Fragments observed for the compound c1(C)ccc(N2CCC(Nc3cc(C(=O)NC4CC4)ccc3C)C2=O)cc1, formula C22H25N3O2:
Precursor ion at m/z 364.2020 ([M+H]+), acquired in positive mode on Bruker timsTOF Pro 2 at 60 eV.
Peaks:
91.054 32 <C7H7+> / 105.057 10 <C7H7N+> / 106.065 15 <C7H8N+> / 107.073 18 <C7H9N+> / 117.058 23 <C8H7N+> / 118.065 19 <C8H8N+> / 120.081 31 <C8H10N+> / 130.066 15 <C9H8N+> / 131.073 25 <C9H9N+> / 132.080 14 <C9H10N+> / 133.052 15 <C8H7NO+> / 146.097 17 <C10H12N+> / 174.092 100 <C11H12NO+> / 206.097 10 / 233.108 58 <C16H13N2+> / 246.115 17 <C17H14N2+>
